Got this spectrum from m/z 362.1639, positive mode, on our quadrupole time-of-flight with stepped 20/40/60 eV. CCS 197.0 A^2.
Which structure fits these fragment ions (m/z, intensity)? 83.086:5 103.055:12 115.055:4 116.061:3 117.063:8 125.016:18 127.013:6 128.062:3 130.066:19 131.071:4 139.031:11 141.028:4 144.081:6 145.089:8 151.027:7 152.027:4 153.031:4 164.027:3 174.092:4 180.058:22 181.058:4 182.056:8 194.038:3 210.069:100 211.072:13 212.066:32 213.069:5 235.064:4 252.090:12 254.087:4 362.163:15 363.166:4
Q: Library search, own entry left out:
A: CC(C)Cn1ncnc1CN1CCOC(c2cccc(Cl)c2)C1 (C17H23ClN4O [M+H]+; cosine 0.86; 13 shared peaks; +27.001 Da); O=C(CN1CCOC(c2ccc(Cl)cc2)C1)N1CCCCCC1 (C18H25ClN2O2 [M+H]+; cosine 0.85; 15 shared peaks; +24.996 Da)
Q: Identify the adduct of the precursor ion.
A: [M+H]+
Q: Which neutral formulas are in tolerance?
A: C19H24ClN3O2 (+2.5 ppm), C12H21ClFN9O (+6.8 ppm), C12H29ClFN5S2 (+8.1 ppm); 68 CHNOPSFCl formulas within 10 ppm
Q: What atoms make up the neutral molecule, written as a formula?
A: C19H24ClN3O2
Q: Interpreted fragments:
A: 210.069 C11H13ClNO+, 180.058 C10H11ClN+, 130.066 C9H8N+, 125.016 C7H6Cl+, 103.055 C8H7+
Q: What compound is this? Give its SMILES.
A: Clc1ccc(C2CN(Cc3noc(C4CCCCC4)n3)CCO2)cc1
